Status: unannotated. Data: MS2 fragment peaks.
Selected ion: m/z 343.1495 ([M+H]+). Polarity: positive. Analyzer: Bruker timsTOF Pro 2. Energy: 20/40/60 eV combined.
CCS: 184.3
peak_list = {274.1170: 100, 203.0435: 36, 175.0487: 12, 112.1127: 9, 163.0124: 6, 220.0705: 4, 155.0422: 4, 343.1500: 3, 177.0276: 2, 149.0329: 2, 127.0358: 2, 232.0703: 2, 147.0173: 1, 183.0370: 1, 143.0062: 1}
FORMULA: C14H17F3N6O
SMILES: CC(NC(=O)c1cc(C(F)(F)F)nn1C1CC1)C(C)n1cncn1
NAME: 1-cyclopropyl-N-[3-(1H-1,2,4-triazol-1-yl)butan-2-yl]-3-(trifluoromethyl)-1H-pyrazole-5-carboxamide
